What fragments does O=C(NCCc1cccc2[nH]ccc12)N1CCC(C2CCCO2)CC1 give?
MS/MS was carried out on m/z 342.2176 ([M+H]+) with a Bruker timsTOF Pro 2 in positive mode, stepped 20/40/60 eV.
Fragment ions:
mz 67.0543 abund 3
mz 71.0490 abund 6
mz 79.0543 abund 3
mz 82.0651 abund 3
mz 84.0807 abund 2
mz 93.0700 abund 3
mz 95.0854 abund 3
mz 96.0813 abund 4
mz 109.1012 abund 3
mz 117.0701 abund 3
mz 138.1283 abund 24
mz 144.0812 abund 13
mz 156.1390 abund 100
mz 182.1183 abund 22
mz 187.0873 abund 3
mz 342.2183 abund 36
Ion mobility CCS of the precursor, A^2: 181.0
